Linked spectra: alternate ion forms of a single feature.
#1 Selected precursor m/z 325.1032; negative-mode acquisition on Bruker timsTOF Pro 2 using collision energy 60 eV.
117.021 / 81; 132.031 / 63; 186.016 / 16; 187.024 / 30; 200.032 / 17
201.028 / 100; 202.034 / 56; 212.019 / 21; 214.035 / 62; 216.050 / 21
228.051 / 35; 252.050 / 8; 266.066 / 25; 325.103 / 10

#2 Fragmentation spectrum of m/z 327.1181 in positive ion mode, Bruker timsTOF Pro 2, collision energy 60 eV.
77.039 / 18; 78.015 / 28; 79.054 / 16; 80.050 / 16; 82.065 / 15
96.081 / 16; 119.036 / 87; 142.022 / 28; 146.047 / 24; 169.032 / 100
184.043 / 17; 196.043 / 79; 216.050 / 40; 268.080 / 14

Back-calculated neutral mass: 326.1105 from 325.1032 as [M-H]-; 326.1108 from 327.1181 as [M+H]+.
Q: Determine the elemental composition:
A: C13H13F3N6O
Q: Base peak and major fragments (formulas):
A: from the [M+H]+ precursor, 216.050 C7H5F3N5+; 196.043 C7H4F2N5+; 184.043 C6H4F2N5+; 169.032 C6H3F2N4+; 77.039 C6H5+
Q: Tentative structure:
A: O=C1CC2(CCN(c3nc(C(F)(F)F)nc4[nH]cnc34)C2)CN1
Q: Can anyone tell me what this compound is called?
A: 7-[2-(trifluoromethyl)-9H-purin-6-yl]-2,7-diazaspiro[4.4]nonan-3-one
